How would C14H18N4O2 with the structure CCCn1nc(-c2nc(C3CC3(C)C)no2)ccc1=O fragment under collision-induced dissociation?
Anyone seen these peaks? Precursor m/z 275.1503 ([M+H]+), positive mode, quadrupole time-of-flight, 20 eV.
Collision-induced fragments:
- +++ over 30%: 275.151; 207.088; 165.066; 165.041; 123.019
- ++ 5 to 30%: 233.104; 192.076; 150.030; 140.046; 137.071; 94.065
- + up to 5%: 182.092; 177.042; 112.076; 111.092; 97.040; 95.013
Ion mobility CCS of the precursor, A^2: 173.9
